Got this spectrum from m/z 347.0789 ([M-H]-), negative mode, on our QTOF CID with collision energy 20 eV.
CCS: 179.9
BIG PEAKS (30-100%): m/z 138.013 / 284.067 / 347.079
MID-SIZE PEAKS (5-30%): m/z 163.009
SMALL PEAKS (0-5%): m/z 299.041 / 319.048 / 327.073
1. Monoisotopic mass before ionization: 348.0856
2. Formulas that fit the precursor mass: C16H14F2N4OS (+1.5 ppm), C11H22Cl2N2O6 (+2.0 ppm), C11H9FN10O3 (+5.4 ppm), C10H17ClN8O2S (-6.3 ppm), C12H17ClN4O6 (+7.2 ppm); 108 CHNOPSFCl formulas within 10 ppm
3. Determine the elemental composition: C16H14F2N4OS
4. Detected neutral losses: FH (hydrogen fluoride) to 327.073
5. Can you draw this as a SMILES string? Cc1nsc(NC(=O)NC2(c3c(F)cccc3F)CCC2)c1C#N
